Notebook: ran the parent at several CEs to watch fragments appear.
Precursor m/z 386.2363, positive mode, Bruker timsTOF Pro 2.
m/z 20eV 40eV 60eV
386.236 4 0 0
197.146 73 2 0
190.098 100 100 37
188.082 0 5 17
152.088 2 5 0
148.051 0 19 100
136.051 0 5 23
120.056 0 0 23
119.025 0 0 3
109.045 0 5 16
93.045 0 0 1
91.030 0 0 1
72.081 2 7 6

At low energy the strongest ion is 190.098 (C10H12N3O+), but at high energy 148.051 (C7H6N3O+) outgrows it.
Question: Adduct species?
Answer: [M+H]+
Question: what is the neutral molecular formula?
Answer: C21H28FN5O
Question: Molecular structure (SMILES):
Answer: CN(C)CCN(Cc1ccc(F)cc1)C(=O)Nc1cccnc1N1CCCC1
